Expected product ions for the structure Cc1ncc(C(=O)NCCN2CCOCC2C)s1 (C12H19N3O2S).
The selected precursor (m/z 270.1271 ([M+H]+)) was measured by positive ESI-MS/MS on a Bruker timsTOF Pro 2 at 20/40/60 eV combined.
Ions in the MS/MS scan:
dominant (30-100%) at m/z 98.006 [C4H4NS+]; 126.001 [C5H4NOS+]; 169.044 [C7H9N2OS+]; 270.128 [C12H20N3O2S+].
intermediate (5-30%) at m/z 171.040.
minor (0-5%) at m/z 102.092 [C5H12NO+].
